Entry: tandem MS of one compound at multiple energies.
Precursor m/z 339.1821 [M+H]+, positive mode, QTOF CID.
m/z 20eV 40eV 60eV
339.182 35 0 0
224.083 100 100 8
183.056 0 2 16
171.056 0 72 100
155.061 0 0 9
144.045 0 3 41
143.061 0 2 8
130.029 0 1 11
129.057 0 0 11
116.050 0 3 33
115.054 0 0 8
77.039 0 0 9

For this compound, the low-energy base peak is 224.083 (C13H10N3O+) and the high-energy base peak is 171.056 (C10H7N2O+).
fragments	224.083 C13H10N3O+; 183.056 C11H7N2O+; 171.056 C10H7N2O+
formula	C19H22N4O2
name	1-(2-cyanoethyl)-N-methyl-N-[(oxolan-3-yl)methyl]-5-phenyl-1H-pyrazole-4-carboxamide
smiles	CN(CC1CCOC1)C(=O)c1cnn(CCC#N)c1-c1ccccc1
